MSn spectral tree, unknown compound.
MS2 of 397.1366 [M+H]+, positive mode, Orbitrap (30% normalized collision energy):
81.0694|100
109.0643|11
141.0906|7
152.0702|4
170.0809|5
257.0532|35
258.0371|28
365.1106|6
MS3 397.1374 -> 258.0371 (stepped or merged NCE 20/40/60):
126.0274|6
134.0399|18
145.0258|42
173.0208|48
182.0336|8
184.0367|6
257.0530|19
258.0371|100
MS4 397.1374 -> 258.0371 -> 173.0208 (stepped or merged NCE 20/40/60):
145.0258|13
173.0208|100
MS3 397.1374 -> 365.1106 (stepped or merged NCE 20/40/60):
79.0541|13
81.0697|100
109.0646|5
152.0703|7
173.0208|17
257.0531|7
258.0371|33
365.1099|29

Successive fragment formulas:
C19H20F3N2O4+ -(CH4O)-> C18H16F3N2O3+
FORMULA	C19H19F3N2O4
SMILES	C1(C(=O)OC)CCC(NC(=O)c2cc(-c3ccccc3C(F)(F)F)on2)CC1
